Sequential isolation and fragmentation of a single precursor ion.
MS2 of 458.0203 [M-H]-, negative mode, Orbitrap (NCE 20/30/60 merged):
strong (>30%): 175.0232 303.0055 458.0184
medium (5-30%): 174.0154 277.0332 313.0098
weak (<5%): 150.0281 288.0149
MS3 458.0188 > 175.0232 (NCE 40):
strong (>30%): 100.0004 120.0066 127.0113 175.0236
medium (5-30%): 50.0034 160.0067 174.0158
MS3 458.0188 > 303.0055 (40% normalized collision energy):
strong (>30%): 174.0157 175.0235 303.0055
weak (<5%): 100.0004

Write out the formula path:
C18H10Cl2F4N5O- -(C13H8Cl2FNO)-> C5H2F3N4-
C18H10Cl2F4N5O- -(C7H6ClNO)-> C11H4ClF4N4-
formula	C18H11Cl2F4N5O
smiles	O=C(NC(=Nc1cc(C(F)(F)F)[nH]n1)Nc1cc(F)cc(Cl)c1)c1cccc(Cl)c1
name	Parimifasor
